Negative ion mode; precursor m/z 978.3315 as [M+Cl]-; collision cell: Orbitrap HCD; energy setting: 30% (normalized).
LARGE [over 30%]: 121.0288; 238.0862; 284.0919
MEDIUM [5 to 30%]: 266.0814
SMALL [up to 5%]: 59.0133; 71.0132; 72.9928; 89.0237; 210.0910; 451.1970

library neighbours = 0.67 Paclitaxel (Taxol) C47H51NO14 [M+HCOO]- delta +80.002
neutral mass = 943.3626
formula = C50H57NO17
rdbe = 23
class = Lipids and lipid-like molecules / Prenol lipids
name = 10-Deacetyl-7-xylosyl Paclitaxel
smiles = CC(=O)OC12COC1CC(OC1OCC(O)C(O)C1O)C1(C)C(=O)C(O)C3=C(C)C(OC(=O)C(O)C(NC(=O)c4ccccc4)c4ccccc4)CC(O)(C(OC(=O)c4ccccc4)C21)C3(C)C
main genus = Taxus
